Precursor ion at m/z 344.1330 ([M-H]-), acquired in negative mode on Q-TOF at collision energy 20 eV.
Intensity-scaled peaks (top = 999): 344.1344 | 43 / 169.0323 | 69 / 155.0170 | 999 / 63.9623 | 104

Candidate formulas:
C11H25ClFN5O2S (+0.4 ppm), C9H19ClF3N9 (-0.4 ppm), C19H23NO3S (+1.2 ppm), C12H17F6N5 (+4.2 ppm), C9H18F3N7O4 (+8.8 ppm); 59 CHNOPSFCl formulas within 10 ppm
Deduce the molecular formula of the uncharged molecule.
C19H23NO3S
Inferred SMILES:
CC(C)(C(=O)NCCS(=O)(=O)Cc1ccccc1)c1ccccc1
